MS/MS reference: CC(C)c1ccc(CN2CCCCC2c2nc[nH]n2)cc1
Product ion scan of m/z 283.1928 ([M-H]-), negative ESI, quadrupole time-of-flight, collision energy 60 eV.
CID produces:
(81.033, 10)[C3H3N3-] (93.021, 22)[C3HN4-] (94.042, 100)[C4H4N3-] (107.049, 6)[C5H5N3-] (108.059, 2)[C5H6N3-] (120.056, 3)[C6H6N3-] (121.051, 6)[C5H5N4-] (122.073, 2)[C6H8N3-] (149.083, 4)[C7H9N4-].
